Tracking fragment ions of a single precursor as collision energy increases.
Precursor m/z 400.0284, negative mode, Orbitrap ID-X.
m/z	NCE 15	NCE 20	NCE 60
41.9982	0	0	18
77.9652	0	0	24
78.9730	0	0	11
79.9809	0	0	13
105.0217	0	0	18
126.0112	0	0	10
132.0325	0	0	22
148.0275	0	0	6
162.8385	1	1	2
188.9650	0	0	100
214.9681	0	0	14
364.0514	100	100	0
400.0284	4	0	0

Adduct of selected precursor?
[M+Cl]-
Molecular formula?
C16H16ClN3O3S
Elucidated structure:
CC1Cc2ccccc2N1NC(=O)c1ccc(Cl)c(S(N)(=O)=O)c1
Title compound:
Indapamide
